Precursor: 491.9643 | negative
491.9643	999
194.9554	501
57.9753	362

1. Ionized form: [M-H]-
2. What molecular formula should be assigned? C22H12BrN3O4S
3. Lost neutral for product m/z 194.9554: C15H7NO4S
4. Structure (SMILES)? c1cc(C=C2SC(=N)N(c3ccc(Br)cc3)C2=O)oc1-c1ccc2c(c1)C(=O)NC2=O
5. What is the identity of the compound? Bioymifi
6. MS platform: Orbitrap ID-X
7. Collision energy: NCE 20%
